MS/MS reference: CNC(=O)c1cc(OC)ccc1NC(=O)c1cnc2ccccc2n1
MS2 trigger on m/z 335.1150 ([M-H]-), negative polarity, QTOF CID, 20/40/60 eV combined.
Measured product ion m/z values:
> 30 %	335.1159 [C18H15N4O3-] 190.0389 191.0464 [C9H7N2O3-] 302.0820 [C17H10N4O2-] 205.0617 [C10H9N2O3-] 320.0917 [C17H12N4O3-]
5–30 %	134.0250 301.0736 [C17H9N4O2-] 129.0462 [C8H5N2-] 102.0358 [C7H4N-] 317.1047 [C18H13N4O2-] 168.0572 106.0303 133.0163 132.0325 263.0707 262.0636 [C15H8N3O2-] 278.0937 [C16H12N3O2-] 288.0656
≤ 5 %	163.0518 [C8H7N2O2-]
